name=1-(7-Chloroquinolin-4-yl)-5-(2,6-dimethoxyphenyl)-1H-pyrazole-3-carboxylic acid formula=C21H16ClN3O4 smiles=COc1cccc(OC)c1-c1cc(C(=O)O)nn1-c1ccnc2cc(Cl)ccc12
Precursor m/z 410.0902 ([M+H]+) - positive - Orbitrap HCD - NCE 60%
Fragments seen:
strong (>30%): 168.068 203.037
medium (5-30%): 149.047 163.018 164.026 164.070 178.029 179.037 180.021 189.021 202.029 229.053 312.018 320.059 323.059 350.070
